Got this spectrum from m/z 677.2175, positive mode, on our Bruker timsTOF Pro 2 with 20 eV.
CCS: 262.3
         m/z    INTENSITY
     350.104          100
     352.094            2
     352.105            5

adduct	[2M+Na]+
formula	C15H21NO5S
fragments	350.104 C15H21NNaO5S+
